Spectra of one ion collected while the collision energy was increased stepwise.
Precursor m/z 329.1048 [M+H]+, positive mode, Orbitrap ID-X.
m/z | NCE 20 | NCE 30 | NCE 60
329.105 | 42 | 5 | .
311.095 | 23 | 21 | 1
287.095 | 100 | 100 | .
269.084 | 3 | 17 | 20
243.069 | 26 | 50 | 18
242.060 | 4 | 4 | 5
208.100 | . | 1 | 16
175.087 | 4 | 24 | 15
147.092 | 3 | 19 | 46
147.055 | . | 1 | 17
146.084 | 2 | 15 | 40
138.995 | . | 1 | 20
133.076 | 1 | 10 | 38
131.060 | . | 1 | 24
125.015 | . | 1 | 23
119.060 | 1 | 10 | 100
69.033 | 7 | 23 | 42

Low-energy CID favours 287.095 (C16H16ClN2O+), whereas high-energy CID favours 119.060 (C7H7N2+).
Determine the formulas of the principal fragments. 311.095 C18H16ClN2O+, 287.095 C16H16ClN2O+, 269.084 C16H14ClN2+, 243.069 C14H12ClN2+, 208.100 C14H12N2+, 175.087 C10H11N2O+, 147.092 C9H11N2+, 147.055 C8H7N2O+. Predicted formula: C18H17ClN2O2. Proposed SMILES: CC1CC(=O)Nc2ccccc2N1C(=O)Cc1ccc(Cl)cc1.
